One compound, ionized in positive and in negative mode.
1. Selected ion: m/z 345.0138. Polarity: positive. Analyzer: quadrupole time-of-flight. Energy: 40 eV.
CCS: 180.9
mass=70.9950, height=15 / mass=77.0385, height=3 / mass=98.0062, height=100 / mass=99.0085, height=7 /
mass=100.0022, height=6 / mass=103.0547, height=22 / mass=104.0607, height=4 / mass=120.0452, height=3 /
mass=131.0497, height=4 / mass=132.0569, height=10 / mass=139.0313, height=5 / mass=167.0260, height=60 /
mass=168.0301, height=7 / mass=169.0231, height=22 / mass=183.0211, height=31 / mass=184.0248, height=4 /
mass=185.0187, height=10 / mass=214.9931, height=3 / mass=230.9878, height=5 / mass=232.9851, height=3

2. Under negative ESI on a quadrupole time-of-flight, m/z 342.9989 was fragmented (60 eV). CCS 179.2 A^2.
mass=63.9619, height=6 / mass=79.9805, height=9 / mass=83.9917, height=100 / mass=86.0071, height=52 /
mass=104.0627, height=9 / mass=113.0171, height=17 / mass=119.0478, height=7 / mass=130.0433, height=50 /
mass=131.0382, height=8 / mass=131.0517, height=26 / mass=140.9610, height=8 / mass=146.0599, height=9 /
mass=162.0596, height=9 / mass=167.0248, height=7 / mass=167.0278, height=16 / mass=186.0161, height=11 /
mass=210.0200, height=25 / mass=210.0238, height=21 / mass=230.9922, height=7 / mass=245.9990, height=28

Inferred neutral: 344.0065 from 345.0138 as [M+H]+, 344.0062 from 342.9989 as [M-H]-
formula	C13H13ClN2O3S2
fragments	from the [M+H]+ precursor, 230.9878 C9H8ClO3S+; 167.0260 C9H8ClO+; 139.0313 C8H8Cl+; 103.0547 C8H7+; 98.0062 C4H4NS+
smiles	CC1Cc2cc(S(=O)(=O)NCc3cscn3)cc(Cl)c2O1
name	7-chloro-2-methyl-N-[(1,3-thiazol-4-yl)methyl]-2,3-dihydro-1-benzofuran-5-sulfonamide
